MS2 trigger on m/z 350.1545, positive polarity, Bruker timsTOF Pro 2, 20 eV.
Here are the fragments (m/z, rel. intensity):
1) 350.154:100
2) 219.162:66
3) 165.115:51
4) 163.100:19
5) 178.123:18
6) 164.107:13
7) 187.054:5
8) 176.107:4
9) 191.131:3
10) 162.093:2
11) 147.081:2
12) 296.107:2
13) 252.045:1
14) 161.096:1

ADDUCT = [M+H]+
NEUTRAL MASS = 349.1460
PRECURSOR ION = C17H24N3O3S+
FRAGMENTS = 165.115 C10H15NO+, 164.107 C10H14NO+, 163.100 C10H13NO+
FORMULA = C17H23N3O3S
RDBE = 8
GROUPS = phenol, aniline nitrogen, sulfonamide, benzene ring, pyrazole
SMILES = CC(C)(C)c1cccc(NS(=O)(=O)c2cnn(C3CCC3)c2)c1O
